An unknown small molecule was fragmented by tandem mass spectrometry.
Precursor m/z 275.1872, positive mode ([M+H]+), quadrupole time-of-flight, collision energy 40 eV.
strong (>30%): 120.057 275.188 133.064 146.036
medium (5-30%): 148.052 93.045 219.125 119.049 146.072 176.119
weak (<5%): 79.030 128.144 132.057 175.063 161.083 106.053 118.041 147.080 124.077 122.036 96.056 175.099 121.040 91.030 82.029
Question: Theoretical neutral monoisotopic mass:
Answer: 274.1794
Question: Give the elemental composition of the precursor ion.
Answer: C15H23N4O+
Question: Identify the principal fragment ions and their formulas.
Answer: 219.125 C11H15N4O+, 175.063 C8H7N4O+, 161.083 C8H9N4+, 148.052 C7H6N3O+, 146.036 C7H4N3O+, 128.144 C8H18N+, 120.057 C6H6N3+
Question: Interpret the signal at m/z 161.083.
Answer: C8H9N4+
Question: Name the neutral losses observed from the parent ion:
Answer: C4H8 (butene) to 219.125
Question: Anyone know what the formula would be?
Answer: C15H22N4O
Question: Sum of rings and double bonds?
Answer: 7
Question: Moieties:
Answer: amide, imidazole
Question: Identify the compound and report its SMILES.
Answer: CCCCN(CCCC)C(=O)c1cnc2cccnn12
